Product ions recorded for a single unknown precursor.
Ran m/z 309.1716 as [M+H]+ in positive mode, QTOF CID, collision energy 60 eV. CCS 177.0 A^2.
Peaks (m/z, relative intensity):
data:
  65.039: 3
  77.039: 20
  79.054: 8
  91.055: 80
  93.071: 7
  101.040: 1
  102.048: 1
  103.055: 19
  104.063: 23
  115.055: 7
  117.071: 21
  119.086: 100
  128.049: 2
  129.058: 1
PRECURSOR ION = C18H21N4O+
DIAGNOSTIC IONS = 91.055 = benzyl/tropylium, 77.039 = phenyl
FORMULA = C18H20N4O
RDBE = 11
GROUPS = alcohol; aniline nitrogen; benzene ring
SMILES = Cc1ccc(CNc2ccc(-n3cc(CO)nn3)cc2)c(C)c1
